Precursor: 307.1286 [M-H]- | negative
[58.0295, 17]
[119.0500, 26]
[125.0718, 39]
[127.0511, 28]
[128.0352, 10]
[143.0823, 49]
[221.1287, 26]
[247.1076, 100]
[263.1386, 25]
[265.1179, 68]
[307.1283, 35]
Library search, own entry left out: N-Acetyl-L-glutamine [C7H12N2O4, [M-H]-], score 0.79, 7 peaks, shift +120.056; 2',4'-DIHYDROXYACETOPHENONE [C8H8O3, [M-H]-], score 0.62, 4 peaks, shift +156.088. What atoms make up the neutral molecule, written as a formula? C15H20N2O5. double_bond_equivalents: 7. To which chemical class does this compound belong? Phenols / 1-hydroxy-2-unsubstituted benzenoids. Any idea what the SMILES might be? CC(=O)NC(CCC(=O)O)C(=O)NCCc1ccc(O)cc1. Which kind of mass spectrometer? Orbitrap ID-X. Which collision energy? 30% (normalized).
